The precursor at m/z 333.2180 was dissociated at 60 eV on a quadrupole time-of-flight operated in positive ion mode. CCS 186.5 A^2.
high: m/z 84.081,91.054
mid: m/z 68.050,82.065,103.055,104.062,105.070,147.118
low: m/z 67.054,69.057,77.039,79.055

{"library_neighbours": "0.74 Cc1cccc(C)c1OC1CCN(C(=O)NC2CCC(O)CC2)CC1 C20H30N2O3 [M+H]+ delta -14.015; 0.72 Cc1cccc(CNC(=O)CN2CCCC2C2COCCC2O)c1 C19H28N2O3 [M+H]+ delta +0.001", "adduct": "[M+H]+", "neutral_mass": "332.2100", "formula": "C19H28N2O3", "smiles": "CCCCc1ccc(CC(=O)N2CCC(C)(NCC(=O)O)C2)cc1"}
